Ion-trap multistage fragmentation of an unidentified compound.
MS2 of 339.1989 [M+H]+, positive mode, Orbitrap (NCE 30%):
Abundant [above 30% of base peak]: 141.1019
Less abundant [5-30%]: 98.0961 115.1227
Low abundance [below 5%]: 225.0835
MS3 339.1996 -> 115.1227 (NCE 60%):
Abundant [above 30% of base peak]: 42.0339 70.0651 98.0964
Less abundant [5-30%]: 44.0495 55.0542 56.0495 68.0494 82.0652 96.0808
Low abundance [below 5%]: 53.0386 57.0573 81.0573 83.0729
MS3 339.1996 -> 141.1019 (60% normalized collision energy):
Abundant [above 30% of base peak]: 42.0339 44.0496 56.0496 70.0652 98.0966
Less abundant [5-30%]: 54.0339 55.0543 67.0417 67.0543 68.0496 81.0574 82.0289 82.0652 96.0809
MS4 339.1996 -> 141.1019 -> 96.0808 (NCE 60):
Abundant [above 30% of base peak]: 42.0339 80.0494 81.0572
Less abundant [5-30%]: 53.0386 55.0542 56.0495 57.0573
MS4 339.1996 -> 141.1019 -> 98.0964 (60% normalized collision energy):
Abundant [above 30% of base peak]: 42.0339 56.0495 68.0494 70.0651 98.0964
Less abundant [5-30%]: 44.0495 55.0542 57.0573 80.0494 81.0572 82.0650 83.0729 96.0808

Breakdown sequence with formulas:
C17H25F2N4O+ -(C11H10F2N2O)-> C6H15N2+
C17H25F2N4O+ -(C10H12F2N2)-> C7H13N2O+ -(CH3NO)-> C6H10N+
C17H25F2N4O+ -(C10H12F2N2)-> C7H13N2O+ -(CHNO)-> C6H12N+
Which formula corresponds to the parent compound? C17H24F2N4O. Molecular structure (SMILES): CN1CCCC1CNC(=O)NC1CCN(c2ccc(F)cc2F)C1.
